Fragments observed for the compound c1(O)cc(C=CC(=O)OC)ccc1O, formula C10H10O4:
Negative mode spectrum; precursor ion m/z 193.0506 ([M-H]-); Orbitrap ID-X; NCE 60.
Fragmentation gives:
[
mz: 105.0346, int: 24
mz: 106.0428, int: 24
mz: 132.0217, int: 65
mz: 133.0295, int: 999
mz: 134.0374, int: 179
mz: 161.0245, int: 153
]
